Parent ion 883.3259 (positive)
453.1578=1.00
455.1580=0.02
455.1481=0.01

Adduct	[2M+Na]+
Neutral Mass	430.1675
Formula	C21H26N4O4S
Instrument	Bruker timsTOF Pro 2
Collision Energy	20 eV
Ccs	273.8
